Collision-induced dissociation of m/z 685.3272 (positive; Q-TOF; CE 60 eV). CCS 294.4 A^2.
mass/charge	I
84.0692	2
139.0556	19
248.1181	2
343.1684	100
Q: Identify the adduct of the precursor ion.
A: [2M+H]+
Q: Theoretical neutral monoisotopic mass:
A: 342.1604
Q: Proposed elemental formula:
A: C17H19FN6O
Q: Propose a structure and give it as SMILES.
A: N1(Cc2ccc(OC)c(F)c2)CCN(c2ccc3nncn3n2)CC1
